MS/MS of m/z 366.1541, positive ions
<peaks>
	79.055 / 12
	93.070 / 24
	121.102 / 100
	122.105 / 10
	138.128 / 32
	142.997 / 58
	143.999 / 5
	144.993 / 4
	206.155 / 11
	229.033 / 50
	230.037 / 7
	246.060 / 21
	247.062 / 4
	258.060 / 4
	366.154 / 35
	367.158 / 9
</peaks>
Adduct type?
[M+H]+
Which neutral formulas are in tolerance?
C16H25F2NO4S (-1.1 ppm), C19H24FNO3S (+2.0 ppm), C9H22F3N7O3S (+3.1 ppm), C15H20FN7OS (+9.4 ppm), C16H26ClF2N3S (-9.8 ppm); 71 CHNOPSFCl formulas within 10 ppm
So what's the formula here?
C19H24FNO3S
Give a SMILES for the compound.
CC(CC(=O)N1CC2(CCC2)C1C1CC1)S(=O)(=O)c1ccc(F)cc1
MS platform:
Bruker timsTOF Pro 2
Collision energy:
20 eV
CCS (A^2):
183.7
